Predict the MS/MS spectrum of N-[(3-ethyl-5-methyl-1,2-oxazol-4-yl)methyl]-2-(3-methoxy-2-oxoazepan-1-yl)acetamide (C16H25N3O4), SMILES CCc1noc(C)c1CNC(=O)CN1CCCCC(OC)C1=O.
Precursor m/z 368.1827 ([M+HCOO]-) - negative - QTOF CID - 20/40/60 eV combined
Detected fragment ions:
{322.177/100 C16H24N3O4-|199.109/45 C9H15N2O3-|167.083/10 C8H11N2O2-|149.072/2 C8H9N2O-|99.019/6 C3H3N2O2-}
Collision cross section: 186.8
